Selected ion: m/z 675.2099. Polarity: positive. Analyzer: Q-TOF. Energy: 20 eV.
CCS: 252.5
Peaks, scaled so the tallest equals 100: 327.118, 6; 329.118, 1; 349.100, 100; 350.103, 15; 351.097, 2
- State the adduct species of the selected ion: [2M+Na]+
- Based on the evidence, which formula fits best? C15H19FN2O3S
- Elemental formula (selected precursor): C30H38F2N4NaO6S2+
